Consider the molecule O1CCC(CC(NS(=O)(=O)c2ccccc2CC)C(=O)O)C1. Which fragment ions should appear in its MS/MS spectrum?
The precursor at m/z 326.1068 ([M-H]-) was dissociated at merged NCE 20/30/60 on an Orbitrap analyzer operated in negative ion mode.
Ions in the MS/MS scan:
|m/z (Th)|Abund [%]|Annotation|
|---:|---:|---:|
|169.0321|100|C8H9O2S-|
|326.1064|47|C15H20NO5S-|
|63.9619|23|O2S-|
|184.0431|21|C8H10NO2S-|
|164.0378|3|C5H10NO3S-|
|183.0114|3||
|78.9727|2|HNO2S-|
